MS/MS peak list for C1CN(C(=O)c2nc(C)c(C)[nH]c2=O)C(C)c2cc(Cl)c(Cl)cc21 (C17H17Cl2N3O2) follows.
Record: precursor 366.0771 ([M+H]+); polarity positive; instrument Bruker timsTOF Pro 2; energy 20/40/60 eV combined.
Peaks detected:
strong (>30%): 123.056 366.077
medium (5-30%): 129.071 151.051 164.040 199.008 214.019 216.035
weak (<5%): 82.029 95.061 128.063 163.032
